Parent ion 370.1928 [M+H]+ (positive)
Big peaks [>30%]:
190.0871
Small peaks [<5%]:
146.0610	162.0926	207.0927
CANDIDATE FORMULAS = C21H24FN3O2 (+0.7 ppm), C13H25F6N3O2 (+1.2 ppm), C19H29FNO3P (-3.8 ppm), C13H29ClFN7S (-6.1 ppm); 51 CHNOPSFCl formulas within 10 ppm
FORMULA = C21H24FN3O2
FRAGMENTS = 190.0871 C11H12NO2+
RDBE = 11
GROUPS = amide; aniline nitrogen; benzene ring; piperazine; morpholine; aryl fluoride
SMILES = c1(N2CCN(C(=O)c3ccc(N4CCOCC4)cc3)CC2)ccccc1F
INSTRUMENT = Bruker timsTOF Pro 2
COLLISION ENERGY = 40 eV
CCS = 196.2
